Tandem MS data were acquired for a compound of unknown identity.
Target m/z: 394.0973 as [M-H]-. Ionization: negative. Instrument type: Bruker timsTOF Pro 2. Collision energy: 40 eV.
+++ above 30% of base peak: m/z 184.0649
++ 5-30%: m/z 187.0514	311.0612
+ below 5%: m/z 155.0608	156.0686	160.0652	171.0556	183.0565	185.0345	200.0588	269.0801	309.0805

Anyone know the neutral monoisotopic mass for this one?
395.1037
Any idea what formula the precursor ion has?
C21H17ClN3O3-
Which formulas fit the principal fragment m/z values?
311.0612 C17H12ClN2O2-; 187.0514 C10H7N2O2-; 185.0345 C10H5N2O2-
Peak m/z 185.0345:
C10H5N2O2-
Lost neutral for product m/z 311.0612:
C4H5NO
Anyone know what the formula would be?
C21H18ClN3O3
Note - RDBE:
14
Substructures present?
amide, lactam, benzene ring, aryl chloride
Resolved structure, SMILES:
Cc1cc(C(=O)Nc2ccc3c(c2)CCC(=O)N3Cc2ccc(Cl)cc2)on1
Identify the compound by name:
N-{1-[(4-chlorophenyl)methyl]-2-oxo-1,2,3,4-tetrahydroquinolin-6-yl}-3-methyl-1,2-oxazole-5-carboxamide
